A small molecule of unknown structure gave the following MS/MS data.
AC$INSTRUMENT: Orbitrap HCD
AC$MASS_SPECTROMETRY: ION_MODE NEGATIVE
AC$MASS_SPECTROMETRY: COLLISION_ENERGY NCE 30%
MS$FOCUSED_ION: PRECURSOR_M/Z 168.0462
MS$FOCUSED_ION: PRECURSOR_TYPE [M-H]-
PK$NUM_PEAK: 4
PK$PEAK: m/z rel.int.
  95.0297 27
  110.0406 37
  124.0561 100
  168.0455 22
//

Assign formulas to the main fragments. 124.0561 C7H7FN-; 110.0406 C6H5FN-; 95.0297 C6H4F-. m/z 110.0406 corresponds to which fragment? C6H5FN-. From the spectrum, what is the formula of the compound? C8H8FNO2. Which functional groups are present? carboxylic acid; aniline nitrogen; benzene ring; aryl fluoride. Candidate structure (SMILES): CNc1ccc(F)cc1C(=O)O. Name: 5-fluoro-2-(methylamino)benzoic acid.
